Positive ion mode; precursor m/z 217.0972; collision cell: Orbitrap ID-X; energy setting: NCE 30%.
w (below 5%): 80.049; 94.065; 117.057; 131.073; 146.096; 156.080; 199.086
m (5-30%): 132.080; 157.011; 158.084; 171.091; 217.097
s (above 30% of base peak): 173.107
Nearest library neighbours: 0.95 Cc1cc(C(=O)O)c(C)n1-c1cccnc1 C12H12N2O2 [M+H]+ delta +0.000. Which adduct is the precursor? [M+H]+. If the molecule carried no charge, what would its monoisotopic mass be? 216.0899. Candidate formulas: C12H12N2O2 (+0.2 ppm), C9H16ClF3 (+3.1 ppm), C7H15F3N2S (-4.1 ppm), C7H13ClN6 (+4.2 ppm). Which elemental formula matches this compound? C12H12N2O2. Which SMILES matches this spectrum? Cc1cc(C(=O)O)c(C)n1-c1ccccn1.
